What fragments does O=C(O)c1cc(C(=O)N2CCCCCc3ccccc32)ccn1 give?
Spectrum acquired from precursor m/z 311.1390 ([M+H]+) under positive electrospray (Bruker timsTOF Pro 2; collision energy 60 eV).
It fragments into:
77.039:5[C6H5+] 104.050:8[C7H6N+] 118.066:7[C8H8N+] 127.056:7[C10H7+] 128.051:27[C9H6N+] 130.067:5[C9H8N+] 132.045:100[C8H6NO+] 142.066:3[C10H8N+] 146.061:20[C9H8NO+] 154.066:20[C11H8N+] 160.113:4[C11H14N+] 179.062:5[C12H7N2+] 181.077:10[C12H9N2+] 183.057:4[C11H7N2O+] 209.072:3[C13H9N2O+]
